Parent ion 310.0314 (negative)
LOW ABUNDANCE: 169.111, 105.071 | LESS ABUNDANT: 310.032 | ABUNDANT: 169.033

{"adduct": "[M-H]-", "formula": "C14H14ClNO3S", "precursor_ion": "C14H13ClNO3S-", "rdbe": "8", "smiles": "Cc1ccc(C)c(S(=O)(=O)Nc2cc(Cl)ccc2O)c1", "instrument": "Bruker timsTOF Pro 2", "collision_energy": "20 eV", "ccs": "164.6"}
